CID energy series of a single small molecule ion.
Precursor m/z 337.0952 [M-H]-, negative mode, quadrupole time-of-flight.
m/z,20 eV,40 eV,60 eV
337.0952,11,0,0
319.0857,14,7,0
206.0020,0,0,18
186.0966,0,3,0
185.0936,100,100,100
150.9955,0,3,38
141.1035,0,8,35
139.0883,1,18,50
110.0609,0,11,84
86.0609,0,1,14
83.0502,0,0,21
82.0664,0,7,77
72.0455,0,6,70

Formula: C16H19ClN2O4
Smiles: CNC(=O)C1CCC(C(=O)O)N(C(=O)Cc2cccc(Cl)c2)C1
